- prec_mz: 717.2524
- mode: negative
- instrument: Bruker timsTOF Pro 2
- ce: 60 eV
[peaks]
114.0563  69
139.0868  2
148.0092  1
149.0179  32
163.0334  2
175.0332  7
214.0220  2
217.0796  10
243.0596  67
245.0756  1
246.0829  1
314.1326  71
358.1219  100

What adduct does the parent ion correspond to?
[2M-H]-
Which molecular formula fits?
C18H21N3O3S
Tentative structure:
C1CN(c2nc3ccccc3s2)CCC1C(=O)N1CCCC1C(=O)O
